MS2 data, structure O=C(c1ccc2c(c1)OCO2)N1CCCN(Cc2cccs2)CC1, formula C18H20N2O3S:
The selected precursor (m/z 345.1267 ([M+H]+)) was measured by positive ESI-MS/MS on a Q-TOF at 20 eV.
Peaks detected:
m/z  Relative intensity  ion
97.011  1.00  C5H5S+
149.024  0.09  C8H5O3+
206.082  0.03  C11H12NO3+
245.027  0.02
247.108  0.20  C13H15N2O3+
345.127  0.94  C18H21N2O3S+
